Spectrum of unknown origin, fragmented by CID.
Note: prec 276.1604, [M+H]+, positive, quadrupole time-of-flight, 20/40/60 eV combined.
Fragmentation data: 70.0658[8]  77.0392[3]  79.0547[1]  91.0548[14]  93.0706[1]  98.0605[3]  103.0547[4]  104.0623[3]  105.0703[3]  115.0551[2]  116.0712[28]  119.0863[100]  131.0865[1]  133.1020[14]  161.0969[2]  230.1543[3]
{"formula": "C16H21NO3", "smiles": "N(C(=O)CCc1ccc(C)cc1C)C1(C(=O)O)CCC1"}
